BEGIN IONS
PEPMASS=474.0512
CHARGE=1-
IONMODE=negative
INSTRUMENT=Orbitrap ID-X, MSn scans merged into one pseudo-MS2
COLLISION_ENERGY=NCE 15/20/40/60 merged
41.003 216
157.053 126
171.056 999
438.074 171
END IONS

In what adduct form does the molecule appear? [M+Cl]-. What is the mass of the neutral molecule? 439.0814. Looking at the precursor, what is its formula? C19H16ClF3N3O4S-. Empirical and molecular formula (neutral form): C19H16F3N3O4S. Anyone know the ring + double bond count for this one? 12. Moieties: sulfonamide, benzene ring, trifluoromethyl. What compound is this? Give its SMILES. O=c1ccc(-c2ccccc2)nn1CCNS(=O)(=O)c1ccc(OC(F)(F)F)cc1.
